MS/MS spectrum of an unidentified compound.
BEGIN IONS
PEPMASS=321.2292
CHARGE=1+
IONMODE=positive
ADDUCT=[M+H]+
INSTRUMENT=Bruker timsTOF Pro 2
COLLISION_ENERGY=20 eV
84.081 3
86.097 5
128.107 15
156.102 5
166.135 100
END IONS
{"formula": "C17H28N4O2", "smiles": "[nH]1cc(C2CCN(C(=O)C(CC(C)C)NC(C)=O)CC2)c(C)n1"}
